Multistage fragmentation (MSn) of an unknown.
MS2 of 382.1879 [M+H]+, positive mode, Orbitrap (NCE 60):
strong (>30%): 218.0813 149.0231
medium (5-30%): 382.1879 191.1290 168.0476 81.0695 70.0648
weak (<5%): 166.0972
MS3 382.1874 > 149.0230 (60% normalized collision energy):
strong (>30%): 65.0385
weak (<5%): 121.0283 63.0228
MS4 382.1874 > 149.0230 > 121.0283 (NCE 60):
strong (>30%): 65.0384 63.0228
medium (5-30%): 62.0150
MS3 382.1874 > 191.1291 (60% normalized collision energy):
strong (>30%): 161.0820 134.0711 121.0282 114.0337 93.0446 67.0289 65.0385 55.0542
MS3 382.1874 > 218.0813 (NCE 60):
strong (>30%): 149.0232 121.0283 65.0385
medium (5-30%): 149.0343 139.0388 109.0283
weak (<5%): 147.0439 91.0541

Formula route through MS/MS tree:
C20H24N5O3+ -(C12H19N5)-> C8H5O3+ -(CO)-> C7H5O2+
C20H24N5O3+ -(C10H9NO3)-> C10H15N4+
C20H24N5O3+ -(C8H12N4)-> C12H12NO3+
{"formula": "C20H23N5O3", "smiles": "CCC1CN2C=NC(N3CCN(C(=O)c4ccc5c(c4)OCO5)CC3)=CC2=N1"}
